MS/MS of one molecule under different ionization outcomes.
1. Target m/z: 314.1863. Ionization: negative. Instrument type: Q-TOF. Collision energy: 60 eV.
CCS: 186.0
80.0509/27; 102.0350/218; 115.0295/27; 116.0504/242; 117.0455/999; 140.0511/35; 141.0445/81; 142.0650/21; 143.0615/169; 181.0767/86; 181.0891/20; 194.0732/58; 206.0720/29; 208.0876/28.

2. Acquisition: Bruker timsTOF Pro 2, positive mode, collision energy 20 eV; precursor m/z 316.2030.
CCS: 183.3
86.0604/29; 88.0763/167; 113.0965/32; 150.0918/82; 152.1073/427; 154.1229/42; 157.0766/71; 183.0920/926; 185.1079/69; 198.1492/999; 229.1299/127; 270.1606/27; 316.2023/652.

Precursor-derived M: 315.1936 from 314.1863 as [M-H]-, 315.1957 from 316.2030 as [M+H]+.
Question: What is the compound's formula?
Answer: C18H25N3O2
Question: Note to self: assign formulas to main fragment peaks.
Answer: from the [M-H]- precursor, 181.0767 C12H9N2-, 143.0615 C9H7N2-, 117.0455 C7H5N2-, 116.0504 C8H6N-, 102.0350 C7H4N-
Question: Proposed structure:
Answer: c1(NCC2(N3CCOCC3)CC(OCC)C2)ccc(C#N)cc1
